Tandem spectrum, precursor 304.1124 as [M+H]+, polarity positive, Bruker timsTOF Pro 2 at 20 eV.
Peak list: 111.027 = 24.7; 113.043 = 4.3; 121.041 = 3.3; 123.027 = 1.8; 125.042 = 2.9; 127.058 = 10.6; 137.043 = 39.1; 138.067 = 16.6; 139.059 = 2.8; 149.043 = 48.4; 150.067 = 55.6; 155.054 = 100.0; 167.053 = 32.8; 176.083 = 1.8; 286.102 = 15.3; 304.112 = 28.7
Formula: C15H17N3O2S
Smiles: c1(C(=O)NCC2(C)OCCc3sccc32)ccc(C)nn1
